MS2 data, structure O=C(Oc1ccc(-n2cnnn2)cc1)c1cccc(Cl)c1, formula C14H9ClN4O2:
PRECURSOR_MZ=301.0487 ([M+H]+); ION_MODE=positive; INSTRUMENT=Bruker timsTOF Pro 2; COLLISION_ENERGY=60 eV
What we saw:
m/z | 74.0156 | 75.0235 | 111.0001
RelativeIntensity | 5 | 17 | 100
Ion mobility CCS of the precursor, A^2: 282.0
